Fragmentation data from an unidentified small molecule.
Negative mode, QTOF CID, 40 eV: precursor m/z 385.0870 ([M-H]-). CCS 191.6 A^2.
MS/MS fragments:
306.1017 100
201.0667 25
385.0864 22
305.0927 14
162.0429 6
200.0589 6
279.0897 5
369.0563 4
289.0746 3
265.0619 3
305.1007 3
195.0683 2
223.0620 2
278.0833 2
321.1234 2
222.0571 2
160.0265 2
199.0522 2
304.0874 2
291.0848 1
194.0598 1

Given [M-H]-, one obtains M = 385.0870 + 1.0073 = 386.0943 Da.
Mass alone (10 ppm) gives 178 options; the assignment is C19H18N2O5S, error +1.6 ppm, RDBE 12.
Candidate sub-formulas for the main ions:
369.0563 C18H13N2O5S-, loss of CH4
201.0667 C11H9N2O2-, loss of C8H8O3S
Substructure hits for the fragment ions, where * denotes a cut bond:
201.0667 *Nc1cccc2c1C(=O)N(C1CC1)C2=O
Pretty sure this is N-(2-cyclopropyl-1,3-dioxo-2,3-dihydro-1H-isoindol-4-yl)-4-methoxy-2-methylbenzene-1-sulfonamide, C19H18N2O5S, SMILES COc1ccc(S(=O)(=O)Nc2cccc3c2C(=O)N(C2CC2)C3=O)c(C)c1.
